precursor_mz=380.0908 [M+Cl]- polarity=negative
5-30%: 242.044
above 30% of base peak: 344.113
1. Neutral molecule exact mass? 345.1212
2. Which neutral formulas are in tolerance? C18H19NO6 (+0.5 ppm), C10H22F2N5O2PS (+4.1 ppm), C12H20F4N3O2P (-4.4 ppm); 35 CHNOPSFCl formulas within 5 ppm
3. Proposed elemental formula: C18H19NO6
4. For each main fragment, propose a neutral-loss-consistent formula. 344.113 C18H18NO6-
5. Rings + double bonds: 10
6. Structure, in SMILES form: CC1=C(C(=O)OCC2CCCO2)C2(O)C(=O)c3ccccc3C2(O)N1
7. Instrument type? Orbitrap ID-X
8. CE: 15% (normalized)
